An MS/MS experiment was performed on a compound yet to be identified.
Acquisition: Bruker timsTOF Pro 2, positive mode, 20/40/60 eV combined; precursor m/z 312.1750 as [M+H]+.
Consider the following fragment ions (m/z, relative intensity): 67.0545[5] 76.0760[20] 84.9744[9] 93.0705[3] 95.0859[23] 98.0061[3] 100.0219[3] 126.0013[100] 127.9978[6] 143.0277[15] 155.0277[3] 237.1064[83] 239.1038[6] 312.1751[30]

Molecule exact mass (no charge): 311.1667. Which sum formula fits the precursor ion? C15H26N3O2S+. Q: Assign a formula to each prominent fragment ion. 237.1064 C12H17N2OS+, 143.0277 C5H7N2OS+, 126.0013 C5H4NOS+, 95.0859 C7H11+, 76.0760 C3H10NO+. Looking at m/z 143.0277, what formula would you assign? C5H7N2OS+. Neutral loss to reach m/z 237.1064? C3H9NO. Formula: C15H25N3O2S. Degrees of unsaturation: 5. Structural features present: amide, alcohol, tertiary amine. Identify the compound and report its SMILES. Cc1nscc1C(=O)NCC1(N(C)CCO)CCCCC1.
